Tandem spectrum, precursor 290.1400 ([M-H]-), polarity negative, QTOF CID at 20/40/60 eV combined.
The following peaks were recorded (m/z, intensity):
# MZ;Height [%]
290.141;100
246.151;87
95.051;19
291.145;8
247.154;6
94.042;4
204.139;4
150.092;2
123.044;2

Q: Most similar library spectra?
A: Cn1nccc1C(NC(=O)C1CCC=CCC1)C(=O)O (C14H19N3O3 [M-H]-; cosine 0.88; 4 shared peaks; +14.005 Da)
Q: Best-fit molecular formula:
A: C16H21NO4
Q: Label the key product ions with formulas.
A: 246.151 C15H20NO2-, 204.139 C13H18NO-, 95.051 C6H7O-, 94.042 C6H6O-
Q: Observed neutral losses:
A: CO2 (carbon dioxide) to 246.151
Q: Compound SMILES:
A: Cc1cc(C(=O)N2C(C(=O)O)CC3CCCCC32)oc1C
